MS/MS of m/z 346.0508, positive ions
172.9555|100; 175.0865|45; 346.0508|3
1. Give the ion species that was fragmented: [M+H]+
2. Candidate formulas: C17H13Cl2N3O (-0.1 ppm), C10H14F2NO8P (+2.9 ppm), C13H5F6N5 (-4.0 ppm); 54 CHNOPSFCl formulas within 5 ppm
3. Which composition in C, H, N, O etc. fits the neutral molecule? C17H13Cl2N3O
4. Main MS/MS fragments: 172.9555 C7H3Cl2O+
5. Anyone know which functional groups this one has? amide; benzene ring; pyridine; aryl chloride
6. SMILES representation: Cc1cc(C)c2ccc(NC(=O)c3ccc(Cl)cc3Cl)nc2n1
7. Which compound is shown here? 2,4-dichloro-N-(5,7-dimethyl-1,8-naphthyridin-2-yl)benzamide
8. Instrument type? Orbitrap ID-X
9. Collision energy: NCE 45%
